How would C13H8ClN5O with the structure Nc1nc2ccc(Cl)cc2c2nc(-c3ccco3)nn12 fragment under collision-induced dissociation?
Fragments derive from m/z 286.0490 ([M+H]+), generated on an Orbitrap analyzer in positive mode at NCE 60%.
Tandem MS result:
81.045   6 | 82.029   5 | 109.040   7 | 143.048   4 | 151.006   24 | 178.017   100 |
196.028   6 | 205.028   47 C9H6ClN4+
